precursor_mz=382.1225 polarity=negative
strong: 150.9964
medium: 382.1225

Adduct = [M-H]-
Neutral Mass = 383.1304
Formula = C20H21N3O3S
Smiles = O=C(NCCn1cnc2ccsc2c1=O)C1(c2ccccc2)CCOCC1
Instrument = Orbitrap ID-X
Collision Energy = NCE 20%
